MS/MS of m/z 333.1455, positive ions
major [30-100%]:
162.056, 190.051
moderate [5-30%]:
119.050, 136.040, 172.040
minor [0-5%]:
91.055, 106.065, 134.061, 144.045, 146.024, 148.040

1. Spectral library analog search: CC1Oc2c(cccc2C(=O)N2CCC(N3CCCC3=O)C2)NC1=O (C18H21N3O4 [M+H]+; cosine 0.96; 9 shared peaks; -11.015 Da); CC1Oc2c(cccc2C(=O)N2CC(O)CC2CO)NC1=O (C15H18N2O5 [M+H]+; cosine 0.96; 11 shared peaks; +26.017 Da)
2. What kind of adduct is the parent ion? [M+H]+
3. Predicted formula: C17H20N2O5
4. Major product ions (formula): 190.051 C10H8NO3+; 172.040 C10H6NO2+; 162.056 C9H8NO2+; 136.040 C7H6NO2+; 119.050 C8H7O+
5. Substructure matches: carboxylic acid, amide, lactam, benzene ring, piperidine
6. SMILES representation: CC1Oc2c(cccc2C(=O)N2CC(C(=O)O)CCC2C)NC1=O
7. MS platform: Bruker timsTOF Pro 2
8. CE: 40 eV
9. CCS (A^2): 176.8
